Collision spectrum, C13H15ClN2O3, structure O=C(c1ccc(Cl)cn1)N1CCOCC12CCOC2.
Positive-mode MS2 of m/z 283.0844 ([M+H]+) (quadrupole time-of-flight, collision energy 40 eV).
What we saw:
76.019:3.1 [C5H2N+]
82.065:2.5 [C5H8N+]
83.050:14.0 [C5H7O+]
111.996:100.0 [C5H3ClN+]
126.092:6.5 [C7H12NO+]
130.006:7.4
139.006:34.6 [C6H4ClN2+]
139.991:36.9 [C6H3ClNO+]
183.033:18.9 [C8H8ClN2O+]
